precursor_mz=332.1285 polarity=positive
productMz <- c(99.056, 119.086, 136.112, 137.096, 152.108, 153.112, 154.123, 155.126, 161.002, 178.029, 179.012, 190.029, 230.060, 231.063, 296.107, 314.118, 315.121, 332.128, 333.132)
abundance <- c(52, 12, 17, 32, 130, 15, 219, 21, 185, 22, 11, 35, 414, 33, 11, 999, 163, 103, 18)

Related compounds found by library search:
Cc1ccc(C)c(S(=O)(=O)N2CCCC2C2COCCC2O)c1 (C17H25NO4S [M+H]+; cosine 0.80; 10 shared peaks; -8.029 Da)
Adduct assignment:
[M+H]+
Which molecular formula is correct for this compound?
C13H21N3O5S
Annotated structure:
Cc1onc(N)c1S(=O)(=O)N1CCCCC1CCCC(=O)O
Which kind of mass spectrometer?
Bruker timsTOF Pro 2
Collision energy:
20 eV
Collision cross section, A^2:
167.8
